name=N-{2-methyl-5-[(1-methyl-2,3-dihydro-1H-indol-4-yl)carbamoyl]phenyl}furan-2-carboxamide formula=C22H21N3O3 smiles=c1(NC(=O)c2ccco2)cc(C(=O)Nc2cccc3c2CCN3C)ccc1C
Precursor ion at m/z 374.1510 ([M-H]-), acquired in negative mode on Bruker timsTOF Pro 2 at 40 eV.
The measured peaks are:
Dominant, over 30%:
132.0456; 306.1258
Intermediate, 5 to 30%:
173.0716; 290.0933
Minor, up to 5%:
67.0184
